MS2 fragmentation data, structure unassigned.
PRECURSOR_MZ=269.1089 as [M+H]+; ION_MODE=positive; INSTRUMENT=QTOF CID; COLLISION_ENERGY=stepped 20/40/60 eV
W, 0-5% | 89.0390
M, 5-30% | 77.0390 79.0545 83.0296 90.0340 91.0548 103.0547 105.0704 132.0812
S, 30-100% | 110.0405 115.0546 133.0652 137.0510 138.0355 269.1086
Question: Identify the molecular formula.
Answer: C16H13FN2O
Question: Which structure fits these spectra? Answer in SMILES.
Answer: C1(O)Cc2ccccc2C1Nc1ccc(F)cc1C#N
